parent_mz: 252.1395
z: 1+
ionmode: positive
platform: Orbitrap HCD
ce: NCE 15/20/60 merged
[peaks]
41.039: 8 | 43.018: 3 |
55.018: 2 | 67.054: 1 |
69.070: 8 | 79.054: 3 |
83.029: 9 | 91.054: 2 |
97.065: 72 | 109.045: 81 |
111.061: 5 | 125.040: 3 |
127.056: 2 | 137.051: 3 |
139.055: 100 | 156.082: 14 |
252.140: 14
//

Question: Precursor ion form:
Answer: [M+H]+
Question: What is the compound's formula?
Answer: C14H18FNO2
Question: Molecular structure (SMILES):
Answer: COc1ccc(F)cc1CNC(=O)C1CC1(C)C
